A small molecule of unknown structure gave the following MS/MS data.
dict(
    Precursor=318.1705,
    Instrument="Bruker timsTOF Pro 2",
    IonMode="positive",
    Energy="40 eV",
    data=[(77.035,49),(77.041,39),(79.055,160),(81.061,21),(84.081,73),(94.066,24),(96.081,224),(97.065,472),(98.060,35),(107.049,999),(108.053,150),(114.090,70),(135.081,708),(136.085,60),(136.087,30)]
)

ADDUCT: [M+H-NH3]+
FORMULA: C18H26N2O4
SMILES: CCOc1ccc(CCC(=O)NCC2(C(N)=O)CCOCC2)cc1
